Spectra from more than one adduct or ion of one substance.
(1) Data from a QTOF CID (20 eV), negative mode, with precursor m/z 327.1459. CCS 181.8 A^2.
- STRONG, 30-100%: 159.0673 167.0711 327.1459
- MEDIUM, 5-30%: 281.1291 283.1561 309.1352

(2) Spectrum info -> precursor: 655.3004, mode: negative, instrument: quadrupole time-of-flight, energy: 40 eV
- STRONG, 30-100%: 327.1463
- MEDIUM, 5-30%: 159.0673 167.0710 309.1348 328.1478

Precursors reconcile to 328.1532 from 327.1459 as [M-H]-, 328.1538 from 655.3004 as [2M-H]-.
formula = C17H20N4O3
fragments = from the [M-H]- precursor, 309.1352 C17H17N4O2-, 283.1561 C16H19N4O-, 167.0711 C9H11O3-, 159.0673 C8H7N4-
smiles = O=C(CC1(C(=O)O)CCCCC1)Nc1cccc(-n2ccnn2)c1
name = 1-({[3-(1H-1,2,3-triazol-1-yl)phenyl]carbamoyl}methyl)cyclohexane-1-carboxylic acid
